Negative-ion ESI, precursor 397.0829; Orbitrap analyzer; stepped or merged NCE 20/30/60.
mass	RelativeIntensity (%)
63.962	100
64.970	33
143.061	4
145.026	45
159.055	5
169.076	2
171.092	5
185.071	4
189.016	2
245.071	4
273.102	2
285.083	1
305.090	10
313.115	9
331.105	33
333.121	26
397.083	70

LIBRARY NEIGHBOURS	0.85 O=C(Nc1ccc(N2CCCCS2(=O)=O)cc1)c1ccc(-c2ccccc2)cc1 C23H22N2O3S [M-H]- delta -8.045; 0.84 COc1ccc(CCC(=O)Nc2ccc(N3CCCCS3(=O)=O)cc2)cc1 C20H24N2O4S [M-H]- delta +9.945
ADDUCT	[M-H]-
NEUTRAL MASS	398.0912
FORMULA	C18H17F3N2O3S
PRECURSOR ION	C18H16F3N2O3S-
FRAGMENTS	333.121 C18H16F3N2O-; 331.105 C18H14F3N2O-; 313.115 C18H15F2N2O-; 305.090 C16H12F3N2O-; 171.092 C11H11N2-; 159.055 C9H7N2O-; 64.970 HO2S-; 63.962 O2S-
NEUTRAL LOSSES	O2S (sulfur dioxide) to 333.121
SMILES	C1CCCN(c2ccc(NC(=O)c3ccccc3C(F)(F)F)cc2)S1(=O)=O
